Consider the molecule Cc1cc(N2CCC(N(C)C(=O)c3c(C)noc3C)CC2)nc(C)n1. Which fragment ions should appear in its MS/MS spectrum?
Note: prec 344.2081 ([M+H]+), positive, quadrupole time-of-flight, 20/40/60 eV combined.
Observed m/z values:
344.209 100
190.135 28
162.103 11
136.088 72
124.040 13
108.068 6
107.061 9
82.029 5
CCS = 189.9
